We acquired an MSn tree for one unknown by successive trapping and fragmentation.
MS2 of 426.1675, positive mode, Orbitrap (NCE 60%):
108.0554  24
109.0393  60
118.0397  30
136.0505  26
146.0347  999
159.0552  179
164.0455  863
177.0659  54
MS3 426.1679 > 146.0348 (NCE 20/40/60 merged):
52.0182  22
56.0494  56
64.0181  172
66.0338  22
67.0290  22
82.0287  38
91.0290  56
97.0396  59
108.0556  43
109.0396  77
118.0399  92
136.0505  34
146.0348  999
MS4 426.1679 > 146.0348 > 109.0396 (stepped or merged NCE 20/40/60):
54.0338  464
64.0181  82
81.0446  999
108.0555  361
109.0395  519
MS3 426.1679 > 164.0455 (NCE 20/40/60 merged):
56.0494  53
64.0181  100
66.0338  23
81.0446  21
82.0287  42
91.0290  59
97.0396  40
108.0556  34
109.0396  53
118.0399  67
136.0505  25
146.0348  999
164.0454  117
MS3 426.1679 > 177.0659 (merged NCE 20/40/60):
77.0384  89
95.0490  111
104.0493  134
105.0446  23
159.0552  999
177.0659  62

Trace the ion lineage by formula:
C23H20N7O2+ -(C16H16N4O)-> C7H4N3O+
C23H20N7O2+ -(C14H11N5)-> C9H9N2O2+
Adduct	[M+H]+
Formula	C23H19N7O2
Smiles	Cc1cc(NC(=O)c2nn(C)c3ccccc23)ccc1NC(=O)c1cnn2cccnc12
